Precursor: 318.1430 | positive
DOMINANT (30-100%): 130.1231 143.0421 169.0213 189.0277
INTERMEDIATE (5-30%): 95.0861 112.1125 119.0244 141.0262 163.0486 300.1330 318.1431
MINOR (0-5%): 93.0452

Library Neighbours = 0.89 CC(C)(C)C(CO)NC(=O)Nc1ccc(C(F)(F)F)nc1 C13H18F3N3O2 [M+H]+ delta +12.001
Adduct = [M+H]+
Formula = C14H18F3N3O2
Smiles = O=C(NCC1CCCCC1O)Nc1ccc(C(F)(F)F)nc1
Instrument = Bruker timsTOF Pro 2
Collision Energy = 20/40/60 eV combined
Ccs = 172.1
